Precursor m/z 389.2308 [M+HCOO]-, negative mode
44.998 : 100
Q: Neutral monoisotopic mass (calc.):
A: 344.2325
Q: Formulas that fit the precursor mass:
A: C18H28N6O (+0.4 ppm), C17H32F4O2 (-3.6 ppm), C17H32N2O5 (+4.3 ppm); 11 CHNOPSFCl formulas within 5 ppm
Q: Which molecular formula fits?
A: C18H28N6O
Q: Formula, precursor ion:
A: C19H29N6O3-
Q: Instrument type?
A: Orbitrap ID-X
Q: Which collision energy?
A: 15% (normalized)
